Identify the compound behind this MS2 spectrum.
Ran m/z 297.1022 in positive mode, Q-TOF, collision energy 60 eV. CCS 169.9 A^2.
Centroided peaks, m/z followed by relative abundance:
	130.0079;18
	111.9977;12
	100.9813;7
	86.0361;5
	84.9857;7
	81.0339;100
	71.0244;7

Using [M+H]+, the arithmetic 297.1022 - 1.0073 gives 296.0949 Da for M.
Accurate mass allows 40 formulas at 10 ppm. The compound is C12H16N4O3S (+2.1 ppm, 7 rings plus double bonds).
Annotated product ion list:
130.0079 C3H4N3OS+, loss of C9H13NO2
111.9977 C3H2N3S+, loss of C9H15NO3
100.9813 C2HN2OS+, loss of C10H16N2O2
86.0361 C2H4N3O+, loss of C10H13NO2S
81.0339 C5H5O+, loss of C7H12N4O2S
Which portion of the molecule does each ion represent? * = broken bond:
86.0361 *c1nnc(O)n1*
81.0339 *Cc1ccco1
The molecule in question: N-[(furan-2-yl)methyl]-2-[(5-hydroxy-4-propyl-4H-1,2,4-triazol-3-yl)sulfanyl]acetamide (C12H16N4O3S), SMILES CCCn1c(O)nnc1SCC(=O)NCc1ccco1.
